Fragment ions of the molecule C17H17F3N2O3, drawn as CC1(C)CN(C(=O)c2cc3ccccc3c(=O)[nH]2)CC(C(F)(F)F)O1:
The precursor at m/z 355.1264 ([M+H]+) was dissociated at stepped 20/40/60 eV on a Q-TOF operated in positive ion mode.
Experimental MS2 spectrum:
masses = np.array([89.039, 117.034, 144.045, 162.056, 172.040, 226.087, 337.117, 355.127])
heights = np.array([28, 6, 100, 5, 48, 2, 2, 58])
ion = ["", "", "C9H6NO+", "", "C10H6NO2+", "", "C17H16F3N2O2+", "C17H18F3N2O3+"]
CCS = 178.9
